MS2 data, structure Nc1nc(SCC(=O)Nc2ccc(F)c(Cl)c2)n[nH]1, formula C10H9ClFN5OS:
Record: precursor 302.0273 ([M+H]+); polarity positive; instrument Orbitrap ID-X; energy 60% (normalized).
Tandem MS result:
m/z  relative abundance  annotation
129.022  100
70.040  58  C2H4N3+
43.029  27
85.050  8  C2H5N4+
62.018  6
157.017  3  C4H5N4OS+
115.007  3
117.023  3  C2H5N4S+
111.996  3
98.034  3
87.001  2
